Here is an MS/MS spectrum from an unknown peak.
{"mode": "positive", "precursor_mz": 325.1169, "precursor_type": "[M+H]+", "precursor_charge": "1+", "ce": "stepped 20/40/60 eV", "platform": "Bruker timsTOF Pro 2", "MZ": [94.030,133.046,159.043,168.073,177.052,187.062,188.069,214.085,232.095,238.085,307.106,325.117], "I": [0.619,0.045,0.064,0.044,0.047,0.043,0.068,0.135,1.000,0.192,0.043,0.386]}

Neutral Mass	324.1086
Precursor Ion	C16H16F3N2O2+
Formula	C16H15F3N2O2
Rdbe	9
Smiles	O=C(c1ccc[nH]1)N1CCOC(c2ccc(C(F)(F)F)cc2)C1
